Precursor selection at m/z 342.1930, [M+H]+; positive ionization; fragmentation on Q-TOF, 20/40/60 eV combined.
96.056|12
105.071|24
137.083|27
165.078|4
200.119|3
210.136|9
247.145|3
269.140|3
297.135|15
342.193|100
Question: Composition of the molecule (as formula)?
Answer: C18H23N5O2
Question: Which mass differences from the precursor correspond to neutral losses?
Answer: C2H7N (dimethylamine or ethylamine) to 297.135
Question: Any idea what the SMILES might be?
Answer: Cc1ccccc1CC(=O)N1Cc2nnc(C)n2CC1C(=O)N(C)C
